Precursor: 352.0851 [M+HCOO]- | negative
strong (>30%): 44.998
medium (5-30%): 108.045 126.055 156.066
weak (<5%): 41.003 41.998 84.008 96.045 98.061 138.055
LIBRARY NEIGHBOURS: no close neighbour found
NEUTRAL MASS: 307.0878
FORMULA: C15H17NO4S
DIAGNOSTIC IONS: 41.998 = cyanate
RDBE: 8
SMILES: O=C(NCC(O)c1ccc(-c2cccs2)o1)C1CCOC1
NAME: N-{2-hydroxy-2-[5-(thiophen-2-yl)furan-2-yl]ethyl}oxolane-3-carboxamide
INSTRUMENT: Orbitrap ID-X
COLLISION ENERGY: NCE 60%
